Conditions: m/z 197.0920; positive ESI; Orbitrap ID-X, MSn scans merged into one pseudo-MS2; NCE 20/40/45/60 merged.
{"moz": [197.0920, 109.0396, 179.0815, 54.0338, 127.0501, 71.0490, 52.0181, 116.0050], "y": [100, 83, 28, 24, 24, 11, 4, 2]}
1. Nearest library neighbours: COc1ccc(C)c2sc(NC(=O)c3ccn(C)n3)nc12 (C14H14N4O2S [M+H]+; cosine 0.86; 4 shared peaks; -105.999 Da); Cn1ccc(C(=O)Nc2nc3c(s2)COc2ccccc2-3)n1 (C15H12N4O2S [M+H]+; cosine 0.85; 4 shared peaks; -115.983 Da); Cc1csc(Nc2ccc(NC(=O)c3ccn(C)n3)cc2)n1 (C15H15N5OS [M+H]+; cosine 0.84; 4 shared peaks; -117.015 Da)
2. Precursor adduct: [M+H]+
3. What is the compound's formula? C9H12N2O3
4. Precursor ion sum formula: C9H13N2O3+
5. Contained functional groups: carboxylic acid; pyrazole
6. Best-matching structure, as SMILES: Cn1nc(C(=O)O)cc1C1CCCO1
